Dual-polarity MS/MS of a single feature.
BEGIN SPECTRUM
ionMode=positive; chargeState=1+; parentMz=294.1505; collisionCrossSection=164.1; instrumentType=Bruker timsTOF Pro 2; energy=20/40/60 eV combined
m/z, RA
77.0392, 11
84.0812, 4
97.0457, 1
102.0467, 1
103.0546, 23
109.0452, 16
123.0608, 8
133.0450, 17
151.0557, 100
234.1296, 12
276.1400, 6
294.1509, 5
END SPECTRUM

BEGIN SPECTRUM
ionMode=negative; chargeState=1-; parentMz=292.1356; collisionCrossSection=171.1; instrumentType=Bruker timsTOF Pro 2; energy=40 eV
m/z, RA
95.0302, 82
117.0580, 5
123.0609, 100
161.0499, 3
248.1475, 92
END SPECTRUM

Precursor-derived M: 293.1432 from 294.1505 as [M+H]+; 293.1429 from 292.1356 as [M-H]-.
Which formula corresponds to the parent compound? C16H20FNO3. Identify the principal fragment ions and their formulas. from the [M+H]+ precursor, 234.1296 C14H17FNO+; 151.0557 C9H8FO+; 133.0450 C9H6F+; 109.0452 C7H6F+; 103.0546 C8H7+. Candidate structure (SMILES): CCc1ccc(F)cc1C(=O)N1CCCCC1CC(=O)O.
